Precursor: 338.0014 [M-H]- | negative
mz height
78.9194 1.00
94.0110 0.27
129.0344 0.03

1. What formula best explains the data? C12H13BrF3NO2
2. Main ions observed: 129.0344 C9H5O-; 94.0110 C2H2F2NO-; 78.9194 Br-
3. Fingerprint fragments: 78.9194 = bromide
4. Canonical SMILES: O=C(NCC(CO)Cc1ccc(F)c(Br)c1)C(F)F
5. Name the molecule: N-{2-[(3-bromo-4-fluorophenyl)methyl]-3-hydroxypropyl}-2,2-difluoroacetamide
6. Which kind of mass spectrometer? Bruker timsTOF Pro 2
7. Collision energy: 60 eV
8. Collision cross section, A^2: 164.1
